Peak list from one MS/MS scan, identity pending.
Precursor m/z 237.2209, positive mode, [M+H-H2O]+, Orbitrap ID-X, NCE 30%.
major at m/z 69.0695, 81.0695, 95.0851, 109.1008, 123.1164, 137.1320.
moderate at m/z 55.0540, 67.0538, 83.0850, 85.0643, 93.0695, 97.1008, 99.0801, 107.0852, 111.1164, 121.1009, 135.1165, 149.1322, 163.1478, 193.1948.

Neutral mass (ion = [M+H-H2O]+): 237.2209 + 17.0033 = 254.2242 Da.
Searching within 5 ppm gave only C16H30O2 (-1.5 ppm, RDBE 2), so the assignment is unambiguous.
Proposed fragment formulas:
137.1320 C10H17+, loss of C6H12O
123.1164 C9H15+, loss of C7H14O
109.1008 C8H13+, loss of C8H16O
95.0851 C7H11+, loss of C9H18O
83.0850 C6H11+, loss of C10H18O
81.0695 C6H9+, loss of C10H20O
69.0695 C5H9+, loss of C11H20O
Candidate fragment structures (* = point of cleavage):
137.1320 *CC1C(*)(C)CCCC1(C)C
123.1164 *C1C(*)(C)CCCC1(C)C
83.0850 *CCCC(*)(C)C
81.0695 *CCCC(*)(C)C
So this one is Ambroxdiol, C16H30O2, with SMILES CC1(C)CCCC2(C)C1CCC(C)(O)C2CCO.
What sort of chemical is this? Organooxygen compounds
